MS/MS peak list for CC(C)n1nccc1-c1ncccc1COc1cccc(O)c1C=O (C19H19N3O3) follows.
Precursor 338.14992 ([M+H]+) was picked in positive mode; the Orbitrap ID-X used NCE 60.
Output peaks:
(95.04907,48) (103.05414,279) (104.04938,38) (118.05242,22) (128.04943,57) (130.06505,999) (131.06027,377) (145.07599,34) (146.06000,39) (158.07111,890) (159.05519,49) (186.10246,81)
